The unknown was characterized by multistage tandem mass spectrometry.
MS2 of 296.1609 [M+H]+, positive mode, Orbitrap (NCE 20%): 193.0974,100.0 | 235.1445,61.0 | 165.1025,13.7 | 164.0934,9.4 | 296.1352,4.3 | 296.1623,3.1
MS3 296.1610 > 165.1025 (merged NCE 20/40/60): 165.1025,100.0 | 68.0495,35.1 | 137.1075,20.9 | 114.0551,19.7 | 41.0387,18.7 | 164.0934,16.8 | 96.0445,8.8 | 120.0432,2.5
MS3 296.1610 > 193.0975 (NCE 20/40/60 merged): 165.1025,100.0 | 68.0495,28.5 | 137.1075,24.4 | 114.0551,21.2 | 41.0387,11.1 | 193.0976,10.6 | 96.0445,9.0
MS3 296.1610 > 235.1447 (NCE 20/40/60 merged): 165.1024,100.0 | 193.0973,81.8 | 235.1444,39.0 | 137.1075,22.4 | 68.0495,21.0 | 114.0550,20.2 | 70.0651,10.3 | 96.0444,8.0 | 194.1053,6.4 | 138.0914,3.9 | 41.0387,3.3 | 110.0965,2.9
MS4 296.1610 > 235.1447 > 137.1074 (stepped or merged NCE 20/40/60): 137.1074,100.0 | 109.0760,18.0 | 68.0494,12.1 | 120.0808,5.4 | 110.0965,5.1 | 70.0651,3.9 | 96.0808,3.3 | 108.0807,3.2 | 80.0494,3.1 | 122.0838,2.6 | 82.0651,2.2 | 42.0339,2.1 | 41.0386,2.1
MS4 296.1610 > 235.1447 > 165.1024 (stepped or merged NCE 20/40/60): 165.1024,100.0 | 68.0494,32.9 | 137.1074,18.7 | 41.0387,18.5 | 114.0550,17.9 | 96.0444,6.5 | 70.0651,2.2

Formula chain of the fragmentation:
C14H22N3O4+ -(C5H9NO3)-> C9H13N2O+
C14H22N3O4+ -(C4H9NO2)-> C10H13N2O2+
C14H22N3O4+ -(CH3NO2)-> C13H19N2O2+ -(C5H6O2)-> C8H13N2+
C14H22N3O4+ -(CH3NO2)-> C13H19N2O2+ -(C4H6O)-> C9H13N2O+
FORMULA: C14H21N3O4
CLASS: Amino acids, peptides, and analogues
SMILES: C1CCN2C(=O)C3CCCN3C(=O)C12CC(C)OC(N)=O
